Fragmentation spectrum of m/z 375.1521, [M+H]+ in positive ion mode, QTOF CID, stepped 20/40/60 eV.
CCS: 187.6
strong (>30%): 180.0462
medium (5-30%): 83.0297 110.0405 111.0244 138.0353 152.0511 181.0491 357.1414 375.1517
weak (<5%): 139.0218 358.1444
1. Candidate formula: C20H20F2N2O3
2. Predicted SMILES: CC(=O)Nc1ccc(F)c(C(=O)N2CCC(O)(Cc3ccc(F)cc3)C2)c1
